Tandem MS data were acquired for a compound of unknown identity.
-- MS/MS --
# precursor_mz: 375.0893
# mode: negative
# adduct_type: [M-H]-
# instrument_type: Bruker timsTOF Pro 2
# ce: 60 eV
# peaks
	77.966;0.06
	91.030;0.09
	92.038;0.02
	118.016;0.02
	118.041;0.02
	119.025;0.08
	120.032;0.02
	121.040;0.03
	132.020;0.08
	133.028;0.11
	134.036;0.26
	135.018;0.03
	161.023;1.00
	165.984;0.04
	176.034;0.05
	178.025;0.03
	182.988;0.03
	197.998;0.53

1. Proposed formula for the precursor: C15H15N6O4S-
2. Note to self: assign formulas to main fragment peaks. 197.998 C6H4N3O3S-, 134.036 C6H4N3O-, 91.030 C5H3N2-
3. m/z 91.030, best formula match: C5H3N2-
4. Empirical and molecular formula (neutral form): C15H16N6O4S
5. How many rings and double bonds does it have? 11
6. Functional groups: sulfonamide; pyridine; imidazole; pyrimidine
7. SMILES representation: O=c1[nH]c(=O)c2cc(S(=O)(=O)NCc3cn4c(n3)CCCC4)cnc2[nH]1
